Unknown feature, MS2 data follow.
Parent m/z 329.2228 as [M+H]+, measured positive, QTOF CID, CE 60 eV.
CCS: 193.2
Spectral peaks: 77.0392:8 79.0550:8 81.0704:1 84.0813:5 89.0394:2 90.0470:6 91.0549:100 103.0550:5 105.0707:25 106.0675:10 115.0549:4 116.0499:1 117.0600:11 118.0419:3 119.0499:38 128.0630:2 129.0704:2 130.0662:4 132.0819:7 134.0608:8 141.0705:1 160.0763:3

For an [M+H]+ ion, the uncharged species has mass 329.2228 - 1.0073 = 328.2155 Da.
Candidate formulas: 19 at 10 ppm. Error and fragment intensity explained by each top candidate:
C20H28N2O2 +1.4 ppm, 92%
C15H29ClN6 +4.0 ppm, 78%
C13H25FN8O +6.1 ppm, 94%
C16H24N8 +9.5 ppm, 73%
C15H26F2N6 -9.7 ppm, 68%
Coverage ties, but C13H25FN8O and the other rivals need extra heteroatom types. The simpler C20H28N2O2 is right (+1.4 ppm; RDBE 8).
Taking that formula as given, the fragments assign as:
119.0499 C8H7O+, loss of C12H22N2O
117.0600 C8H7N+, loss of C12H22NO2
106.0675 C7H8N+, loss of C13H21NO2
91.0549 C7H7+, loss of C13H22N2O2; benzyl/tropylium
79.0550 C6H7+, loss of C14H22N2O2
The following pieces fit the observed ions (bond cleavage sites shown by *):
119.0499 *Cc1cccc(C(*)=O)c1
91.0549 *Cc1cccc(*)c1
79.0550 *c1cccc(*)c1
Top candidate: N-(4-cyclopropyloxolan-3-yl)-3-[(piperidin-1-yl)methyl]benzamide, C20H28N2O2, SMILES O=C(NC1COCC1C1CC1)c1cccc(CN2CCCCC2)c1
